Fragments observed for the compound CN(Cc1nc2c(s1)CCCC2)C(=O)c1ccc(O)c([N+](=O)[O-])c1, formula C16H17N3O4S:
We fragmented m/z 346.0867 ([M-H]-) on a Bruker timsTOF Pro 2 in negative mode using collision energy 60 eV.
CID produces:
-----
91.018   39
92.998   62
108.023   23
110.008   56
137.012   999
138.038   70
193.026   160
-----
CCS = 189.8
